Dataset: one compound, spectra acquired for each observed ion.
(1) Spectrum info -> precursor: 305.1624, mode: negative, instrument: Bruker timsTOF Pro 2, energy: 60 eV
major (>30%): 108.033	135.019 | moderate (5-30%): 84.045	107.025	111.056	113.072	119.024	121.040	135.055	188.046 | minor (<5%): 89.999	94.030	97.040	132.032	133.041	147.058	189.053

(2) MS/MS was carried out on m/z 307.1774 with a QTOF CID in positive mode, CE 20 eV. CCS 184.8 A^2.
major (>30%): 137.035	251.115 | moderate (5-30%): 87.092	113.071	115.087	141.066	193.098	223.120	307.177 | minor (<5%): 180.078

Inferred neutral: 306.1697 from 305.1624 as [M-H]-; 306.1701 from 307.1774 as [M+H]+
Determine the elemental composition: C15H22N4O3. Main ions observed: from the [M-H]- precursor, 135.019 C6H3N2O2-, 119.024 C6H3N2O-, 108.033 C5H4N2O-, 107.025 C5H3N2O-, 84.045 C4H6NO-. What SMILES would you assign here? CC(C)COc1ccc(NC(=O)N2CCNC(=O)C2C)cn1.
